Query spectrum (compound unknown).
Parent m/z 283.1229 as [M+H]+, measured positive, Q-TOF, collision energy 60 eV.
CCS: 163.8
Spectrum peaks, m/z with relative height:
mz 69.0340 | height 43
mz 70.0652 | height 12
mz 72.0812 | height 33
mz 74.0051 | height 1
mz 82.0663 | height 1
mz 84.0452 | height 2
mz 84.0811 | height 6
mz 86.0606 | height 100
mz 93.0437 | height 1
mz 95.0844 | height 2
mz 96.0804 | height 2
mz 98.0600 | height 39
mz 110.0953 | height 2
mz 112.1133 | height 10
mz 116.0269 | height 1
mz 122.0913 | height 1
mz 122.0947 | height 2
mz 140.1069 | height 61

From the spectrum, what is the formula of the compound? C12H18N4O2S. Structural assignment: Cc1nsc(NC(=O)C(C(C)C)N2CCCC2=O)n1.
